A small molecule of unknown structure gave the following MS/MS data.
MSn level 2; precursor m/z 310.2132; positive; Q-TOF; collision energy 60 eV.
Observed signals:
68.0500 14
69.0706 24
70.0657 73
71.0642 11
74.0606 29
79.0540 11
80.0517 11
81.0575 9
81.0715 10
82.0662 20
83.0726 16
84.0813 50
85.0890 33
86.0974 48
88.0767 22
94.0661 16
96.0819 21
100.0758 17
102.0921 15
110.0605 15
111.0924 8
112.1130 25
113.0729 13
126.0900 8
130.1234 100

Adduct [M+H]+ -> M = 310.2132 - 1.0073 = 309.2059 Da
The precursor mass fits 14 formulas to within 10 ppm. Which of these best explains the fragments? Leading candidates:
C16H27N3O3 +2.2 ppm, 95%
C10H28N7O2P +5.5 ppm, 91%
C14H24FN7 -5.8 ppm, 91%
C9H24FN9O2 +7.2 ppm, 91%
The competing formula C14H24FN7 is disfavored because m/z 88.0767, explained by C16H27N3O3 as C4H10NO+, is not a subformula ion of it.
The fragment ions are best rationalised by C16H27N3O3 (delta +2.2 ppm, RDBE 5).
Annotated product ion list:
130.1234 C7H16NO+, loss of C9H12N2O2
112.1130 C7H14N+, loss of C9H14N2O3
86.0974 C5H12N+, loss of C11H16N2O3
85.0890 C5H11N+, loss of C11H17N2O3
84.0813 C5H10N+, loss of C11H18N2O3
74.0606 C3H8NO+, loss of C13H20N2O2
70.0657 C4H8N+, loss of C12H20N2O3
The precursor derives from N-[3-(3,5-dimethyl-1,2-oxazol-4-yl)propyl]-2-ethyl-2-methylmorpholine-4-carboxamide (C16H27N3O3), SMILES CCC1(C)CN(C(=O)NCCCc2c(C)noc2C)CCO1.
